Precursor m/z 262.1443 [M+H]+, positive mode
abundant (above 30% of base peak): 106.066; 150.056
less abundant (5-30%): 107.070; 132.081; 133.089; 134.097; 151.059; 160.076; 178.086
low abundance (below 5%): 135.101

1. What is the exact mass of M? 261.1365
2. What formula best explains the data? C15H19NO3
3. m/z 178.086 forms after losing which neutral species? C5H8O
4. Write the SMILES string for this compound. c12c(C(=O)O)cccc1N(C(=O)C(C)CC)CCC2
5. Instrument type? Bruker timsTOF Pro 2
6. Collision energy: 40 eV
7. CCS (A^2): 159.2
